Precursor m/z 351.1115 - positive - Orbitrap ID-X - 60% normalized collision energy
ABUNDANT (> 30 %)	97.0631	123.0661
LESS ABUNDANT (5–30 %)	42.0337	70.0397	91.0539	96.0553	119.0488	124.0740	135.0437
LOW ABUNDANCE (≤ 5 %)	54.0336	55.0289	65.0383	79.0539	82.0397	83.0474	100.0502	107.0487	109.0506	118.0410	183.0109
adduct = [M+H]+
precursor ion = C15H19N4O4S+
formula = C15H18N4O4S
smiles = CCOC(=O)c1cc(S(=O)(=O)N2CCn3cnnc3C2)ccc1C
